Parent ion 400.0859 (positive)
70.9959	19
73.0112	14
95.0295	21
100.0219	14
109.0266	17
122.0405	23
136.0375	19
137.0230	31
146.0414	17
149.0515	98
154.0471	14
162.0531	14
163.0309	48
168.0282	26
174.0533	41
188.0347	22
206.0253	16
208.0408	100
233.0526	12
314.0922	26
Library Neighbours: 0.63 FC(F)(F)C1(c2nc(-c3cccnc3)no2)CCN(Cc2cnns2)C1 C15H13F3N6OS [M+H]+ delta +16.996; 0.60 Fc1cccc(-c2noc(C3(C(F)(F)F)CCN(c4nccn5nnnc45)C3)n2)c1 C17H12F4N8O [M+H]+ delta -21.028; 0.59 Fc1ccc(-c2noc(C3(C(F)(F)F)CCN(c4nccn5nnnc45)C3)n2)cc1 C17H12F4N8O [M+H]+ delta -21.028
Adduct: [M+H]+
Neutral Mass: 399.0777
Formula: C16H13F4N5OS
Fragments: 314.0922 C14H12F4N3O+, 163.0309 C8H4FN2O+, 149.0515 C8H6FN2+
Smiles: Fc1cccc(-c2noc(C3(C(F)(F)F)CCN(Cc4cnns4)C3)n2)c1
Instrument: Bruker timsTOF Pro 2
Collision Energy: 40 eV
Ccs: 184.7
